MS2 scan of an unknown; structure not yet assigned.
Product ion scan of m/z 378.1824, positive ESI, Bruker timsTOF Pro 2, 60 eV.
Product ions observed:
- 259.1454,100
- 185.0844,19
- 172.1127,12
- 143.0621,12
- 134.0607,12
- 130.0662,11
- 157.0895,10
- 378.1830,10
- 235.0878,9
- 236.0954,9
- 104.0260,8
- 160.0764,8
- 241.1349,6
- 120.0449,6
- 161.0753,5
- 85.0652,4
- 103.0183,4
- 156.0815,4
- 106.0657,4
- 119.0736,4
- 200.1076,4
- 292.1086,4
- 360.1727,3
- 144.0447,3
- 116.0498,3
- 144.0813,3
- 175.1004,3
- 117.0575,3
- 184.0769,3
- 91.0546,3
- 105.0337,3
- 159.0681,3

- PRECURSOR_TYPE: [M+H]+
- What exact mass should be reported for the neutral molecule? 377.1739
- Best-matching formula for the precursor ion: C22H24N3O3+
- Note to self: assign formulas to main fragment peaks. 185.0844 C12H11NO+, 172.1127 C12H14N+, 143.0621 C9H7N2+
- Label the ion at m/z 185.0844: C12H11NO+
- Mass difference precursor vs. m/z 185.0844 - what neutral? C10H13N2O2
- State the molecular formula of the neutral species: C22H23N3O3
- Unsaturation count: 13
- Functional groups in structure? amide, alcohol, benzene ring, piperidine, pyrimidine
- Resolved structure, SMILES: Cc1nc2ccccc2c(=O)n1-c1ccc(C(=O)N2CCCC(C)(O)C2)cc1
